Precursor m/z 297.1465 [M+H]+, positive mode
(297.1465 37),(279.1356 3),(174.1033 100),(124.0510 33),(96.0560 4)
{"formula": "C15H16N6O", "smiles": "Cc1ccccc1-n1nccc1NC(=O)CCc1nnc[nH]1", "instrument": "Bruker timsTOF Pro 2", "collision_energy": "20 eV", "ccs": "164.7"}
